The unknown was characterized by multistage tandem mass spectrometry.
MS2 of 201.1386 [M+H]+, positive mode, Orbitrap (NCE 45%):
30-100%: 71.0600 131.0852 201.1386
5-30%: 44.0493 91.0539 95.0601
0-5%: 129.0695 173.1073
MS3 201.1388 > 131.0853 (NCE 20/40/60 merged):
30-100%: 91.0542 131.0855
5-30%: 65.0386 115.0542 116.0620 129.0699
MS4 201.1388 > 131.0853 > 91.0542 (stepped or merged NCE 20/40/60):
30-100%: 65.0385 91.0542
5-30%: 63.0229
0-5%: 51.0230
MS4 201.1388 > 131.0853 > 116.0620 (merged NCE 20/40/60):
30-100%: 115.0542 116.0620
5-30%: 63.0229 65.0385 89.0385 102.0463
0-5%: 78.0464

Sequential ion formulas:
C13H17N2+ -(C3H6N2)-> C10H11+ -(C3H4)-> C7H7+
C13H17N2+ -(C3H6N2)-> C10H11+ -(CH3)-> C9H8+
Q: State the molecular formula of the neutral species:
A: C13H16N2
Q: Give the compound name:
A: Lopac-T-4264
Q: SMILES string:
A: C1(C2=NCCN2)CCCc2ccccc21
